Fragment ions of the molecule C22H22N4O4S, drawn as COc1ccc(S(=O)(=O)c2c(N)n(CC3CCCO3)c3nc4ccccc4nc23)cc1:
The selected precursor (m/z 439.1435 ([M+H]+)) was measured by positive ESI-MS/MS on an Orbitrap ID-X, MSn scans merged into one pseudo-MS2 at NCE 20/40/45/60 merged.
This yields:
DOMINANT (30-100%):
144.055 199.061 283.119 439.143 [C22H23N4O4S+]
INTERMEDIATE (5-30%):
43.018 [C2H3O+] 51.023 [C4H3+] 57.070 [C4H9+] 63.023 [C5H3+] 67.054 [C5H7+] 75.023 [C6H3+] 85.065 [C5H9O+] 90.034 102.034 117.045 130.040 171.066 184.074 355.086 [C17H15N4O3S+]
MINOR (0-5%):
55.054 [C4H7+] 147.055
